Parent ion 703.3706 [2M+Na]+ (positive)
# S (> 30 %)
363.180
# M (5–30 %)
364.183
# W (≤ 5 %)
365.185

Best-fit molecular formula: C19H24N4O2
Determine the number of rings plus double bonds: 10
MS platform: Bruker timsTOF Pro 2
CE: 40 eV
CCS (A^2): 262.4
